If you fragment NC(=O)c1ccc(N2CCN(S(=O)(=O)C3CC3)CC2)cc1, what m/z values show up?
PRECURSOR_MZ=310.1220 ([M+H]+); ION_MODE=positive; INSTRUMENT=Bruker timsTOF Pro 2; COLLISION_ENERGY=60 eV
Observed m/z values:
strong (>30%): 163.0873 [C9H11N2O+]
medium (5-30%): 118.0652 [C8H8N+] 120.0819 [C8H10N+] 132.0454 [C8H6NO+] 132.0825 [C6H14NS+] 160.0984
weak (<5%): 117.0587 [C8H7N+] 148.0628 [C8H8N2O+]
